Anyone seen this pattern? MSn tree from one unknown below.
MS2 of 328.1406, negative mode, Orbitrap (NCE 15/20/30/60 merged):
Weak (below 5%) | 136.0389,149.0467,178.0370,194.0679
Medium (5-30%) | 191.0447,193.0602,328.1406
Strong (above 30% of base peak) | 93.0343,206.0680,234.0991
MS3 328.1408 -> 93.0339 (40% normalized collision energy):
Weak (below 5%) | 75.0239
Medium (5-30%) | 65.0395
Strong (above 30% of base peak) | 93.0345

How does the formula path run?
C16H18N5O3- -(C10H13N5O2)-> C6H5O-
{"adduct": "[M-H]-", "formula": "C16H19N5O3", "smiles": "Cn1c(=O)c2c(nc(N)n2CCCOc2ccccc2)n(C)c1=O"}
